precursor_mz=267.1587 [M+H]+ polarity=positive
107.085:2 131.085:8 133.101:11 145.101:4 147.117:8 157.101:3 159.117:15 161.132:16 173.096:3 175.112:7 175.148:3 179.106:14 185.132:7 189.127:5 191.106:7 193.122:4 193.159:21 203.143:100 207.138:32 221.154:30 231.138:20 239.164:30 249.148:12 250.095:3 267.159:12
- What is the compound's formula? C15H22O4
- Fragmentation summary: 239.164 C14H23O3+; 231.138 C15H19O2+; 221.154 C14H21O2+; 207.138 C13H19O2+; 203.143 C14H19O+; 193.159 C13H21O+; 161.132 C12H17+; 159.117 C12H15+
- Class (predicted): Organoheterocyclic compounds > Dioxolopyrans
- To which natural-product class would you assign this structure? Terpenoids / Sesquiterpenoids / Arteminisin
- Putative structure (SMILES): CC1CCC2C(C)C(=O)OC3OC4(C)CCC1C32O4
- What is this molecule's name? Deoxyartemisinin
- Which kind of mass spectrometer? Orbitrap ID-X
- CE: NCE 20
